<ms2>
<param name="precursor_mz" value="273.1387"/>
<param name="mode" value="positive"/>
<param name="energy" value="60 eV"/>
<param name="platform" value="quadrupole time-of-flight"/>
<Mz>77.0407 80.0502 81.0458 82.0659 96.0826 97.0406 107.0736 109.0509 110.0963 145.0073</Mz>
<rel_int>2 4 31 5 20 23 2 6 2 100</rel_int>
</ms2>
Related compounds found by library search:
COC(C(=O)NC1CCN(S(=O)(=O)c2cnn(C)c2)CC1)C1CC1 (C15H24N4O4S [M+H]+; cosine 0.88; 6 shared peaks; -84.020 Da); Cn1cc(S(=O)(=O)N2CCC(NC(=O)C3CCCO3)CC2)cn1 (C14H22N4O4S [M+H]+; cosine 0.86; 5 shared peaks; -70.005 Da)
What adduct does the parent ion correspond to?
[M+H]+
Which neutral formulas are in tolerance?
C11H20N4O2S (+2.7 ppm), C10H22ClFN2O3 (+4.1 ppm), C9H22FN2O4P (+4.8 ppm), C6H21ClN8S (+5.8 ppm); 17 CHNOPSFCl formulas within 10 ppm
Formula:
C11H20N4O2S
Deduce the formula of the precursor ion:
C11H21N4O2S+
Annotated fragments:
145.0073 C4H5N2O2S+, 96.0826 C6H10N+, 82.0659 C5H8N+, 81.0458 C4H5N2+, 80.0502 C5H6N+
Give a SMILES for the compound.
CC(N)C1CCCN(S(=O)(=O)c2cnn(C)c2)C1
